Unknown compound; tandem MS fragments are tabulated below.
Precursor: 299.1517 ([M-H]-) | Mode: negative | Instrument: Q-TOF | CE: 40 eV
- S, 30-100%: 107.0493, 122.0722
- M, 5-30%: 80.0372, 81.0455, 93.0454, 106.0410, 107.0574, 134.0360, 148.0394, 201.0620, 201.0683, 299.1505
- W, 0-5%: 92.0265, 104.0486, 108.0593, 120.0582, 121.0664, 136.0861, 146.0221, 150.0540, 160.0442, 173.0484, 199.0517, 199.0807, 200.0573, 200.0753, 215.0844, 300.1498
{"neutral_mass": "300.1586", "fragments": "122.0722 C6H8N3-; 107.0493 C7H7O-; 81.0455 C4H5N2-", "formula": "C16H20N4O2", "rdbe": "9", "smiles": "COc1cccc(C(=O)N2CCN(C)C(c3ncc[nH]3)C2)c1"}
